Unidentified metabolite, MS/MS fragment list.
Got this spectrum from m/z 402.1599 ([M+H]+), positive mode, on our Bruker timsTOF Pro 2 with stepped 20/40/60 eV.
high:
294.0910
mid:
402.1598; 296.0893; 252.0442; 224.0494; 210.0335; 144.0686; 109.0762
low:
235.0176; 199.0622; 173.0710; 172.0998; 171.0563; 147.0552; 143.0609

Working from [M+H]+: M = 402.1599 - 1.0073 = 401.1526 Da.
10 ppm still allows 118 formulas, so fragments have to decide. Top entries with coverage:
C17H17F2N9O +0.5 ppm, 100%
C19H23N5O3S +1.2 ppm, 100%
C16H24FN5O4S -1.7 ppm, 99%
C17H28N3O4PS -3.0 ppm, 100%
C14H24ClN9OS +3.3 ppm, 99%
Both C19H23N5O3S and C17H17F2N9O account for the product ions equally. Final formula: C19H23N5O3S (+1.2 ppm, RDBE 11).
Proposed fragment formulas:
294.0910 C13H16N3O3S+, loss of C6H8N2
144.0686 C9H8N2+, loss of C10H16N3O3S
109.0762 C6H9N2+, loss of C13H15N3O3S
Fragment-to-structure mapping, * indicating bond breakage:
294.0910 *C(=O)CCc1nc2cc(S(N)(=O)=O)ccc2n1CCC
109.0762 *Nc1ccc(C)cn1
The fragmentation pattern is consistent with CCCn1c(CCC(=O)Nc2ccc(C)cn2)nc2cc(S(N)(=O)=O)ccc21, formula C19H23N5O3S.
